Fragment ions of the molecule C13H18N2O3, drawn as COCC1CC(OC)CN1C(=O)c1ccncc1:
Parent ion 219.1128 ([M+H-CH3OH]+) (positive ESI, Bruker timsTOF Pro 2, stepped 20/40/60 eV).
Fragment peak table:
strong (>30%): 219.1131 [C12H15N2O2+] 106.0294 [C6H4NO+]
medium (5-30%): 78.0340 [C5H4N+] 92.0499 [C6H6N+] 119.0610 [C7H7N2+] 187.0853
weak (<5%): 65.0398 [C5H5+]
CCS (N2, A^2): 141.9
